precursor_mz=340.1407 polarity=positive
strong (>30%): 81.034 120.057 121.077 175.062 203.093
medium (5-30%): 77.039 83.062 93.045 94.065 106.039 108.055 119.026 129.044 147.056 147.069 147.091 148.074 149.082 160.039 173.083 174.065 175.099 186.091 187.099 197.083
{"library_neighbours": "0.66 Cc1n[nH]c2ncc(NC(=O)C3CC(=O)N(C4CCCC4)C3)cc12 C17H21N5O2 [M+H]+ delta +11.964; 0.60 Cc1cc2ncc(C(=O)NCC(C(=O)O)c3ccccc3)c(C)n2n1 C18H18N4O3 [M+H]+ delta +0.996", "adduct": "[M+H]+", "formula": "C17H17N5O3", "fragments": "203.093 C10H11N4O+, 175.062 C8H7N4O+, 121.077 C7H9N2+, 120.057 C6H6N3+, 81.034 C5H5O+", "smiles": "Cc1n[nH]c2ncc(NC(=O)C3CC(=O)N(Cc4ccco4)C3)cc12", "instrument": "Bruker timsTOF Pro 2", "collision_energy": "60 eV", "ccs": "179.2"}
